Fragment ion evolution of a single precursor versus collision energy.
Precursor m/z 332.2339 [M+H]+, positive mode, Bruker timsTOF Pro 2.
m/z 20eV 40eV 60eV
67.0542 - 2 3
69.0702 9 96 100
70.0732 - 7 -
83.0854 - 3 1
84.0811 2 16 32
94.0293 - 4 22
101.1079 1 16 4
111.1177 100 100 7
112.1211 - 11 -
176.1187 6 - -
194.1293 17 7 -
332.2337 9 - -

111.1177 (C8H15+) rules the low-energy spectrum, and 69.0702 (C5H9+) rules the high-energy one.
Fragments: 194.1293 C10H16N3O+, 111.1177 C8H15+, 101.1079 C5H13N2+, 94.0293 C5H4NO+, 84.0811 C5H10N+, 69.0702 C5H9+
Formula: C19H29N3O2
Smiles: CC(C)(C(=O)N1CCC(NC(=O)c2ccc[nH]2)CC1)C1CCCC1
